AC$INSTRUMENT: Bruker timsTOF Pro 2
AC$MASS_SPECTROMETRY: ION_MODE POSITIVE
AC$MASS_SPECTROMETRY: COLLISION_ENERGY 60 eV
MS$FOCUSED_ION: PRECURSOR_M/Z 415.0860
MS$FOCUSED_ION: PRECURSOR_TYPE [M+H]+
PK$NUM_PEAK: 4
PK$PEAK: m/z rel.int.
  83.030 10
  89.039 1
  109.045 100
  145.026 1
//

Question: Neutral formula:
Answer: C17H14F4N4O2S
Question: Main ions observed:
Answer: 109.045 C7H6F+
Question: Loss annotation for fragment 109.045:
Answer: C10H9F3N4O2S
Question: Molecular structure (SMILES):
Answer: Cc1c(NS(=O)(=O)c2cccc(C(F)(F)F)c2)nnn1Cc1ccccc1F
